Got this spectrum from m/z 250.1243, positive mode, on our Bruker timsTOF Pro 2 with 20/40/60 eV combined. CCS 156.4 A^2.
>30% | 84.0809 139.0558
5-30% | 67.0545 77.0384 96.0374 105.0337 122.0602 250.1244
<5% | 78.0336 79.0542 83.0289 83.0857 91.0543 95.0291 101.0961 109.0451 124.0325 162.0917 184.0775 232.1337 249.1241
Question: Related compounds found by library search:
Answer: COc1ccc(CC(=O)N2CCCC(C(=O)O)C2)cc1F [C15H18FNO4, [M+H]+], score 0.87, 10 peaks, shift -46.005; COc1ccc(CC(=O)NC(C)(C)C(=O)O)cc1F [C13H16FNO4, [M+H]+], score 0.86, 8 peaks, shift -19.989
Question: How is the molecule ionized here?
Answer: [M+H-CH3OH]+
Question: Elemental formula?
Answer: C15H20FNO3
Question: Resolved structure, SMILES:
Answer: COCC1CCC1NC(=O)Cc1ccc(OC)c(F)c1
